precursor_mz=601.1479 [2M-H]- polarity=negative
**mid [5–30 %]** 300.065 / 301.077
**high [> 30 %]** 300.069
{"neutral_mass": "301.0762", "formula": "C13H13F2NO5", "precursor_ion": "C26H25F4N2O10-", "instrument": "Bruker timsTOF Pro 2", "collision_energy": "20 eV", "ccs": "224.8"}
